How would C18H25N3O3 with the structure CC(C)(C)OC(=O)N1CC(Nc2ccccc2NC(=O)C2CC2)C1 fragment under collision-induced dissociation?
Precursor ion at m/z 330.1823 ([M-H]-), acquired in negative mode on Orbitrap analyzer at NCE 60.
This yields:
strong (>30%): 41.9980 [CNO-] 117.0450 [C7H5N2-] 133.0399 [C7H5N2O-] 157.0761 [C10H9N2-]
medium (5-30%): 57.0339 [C3H5O-] 73.0652 [C4H9O-] 97.0399 [C4H5N2O-] 131.0606 [C8H7N2-] 132.0320 [C7H4N2O-] 145.0399 [C8H5N2O-] 174.0789 [C10H10N2O-] 175.0867 [C10H11N2O-] 180.0682 181.0759 [C12H9N2-] 183.0913 [C12H11N2-] 188.0818 [C10H10N3O-] 201.1022 [C12H13N2O-]
weak (<5%): 107.0608 [C6H7N2-] 143.0609 [C9H7N2-] 201.0655 [C11H9N2O2-]
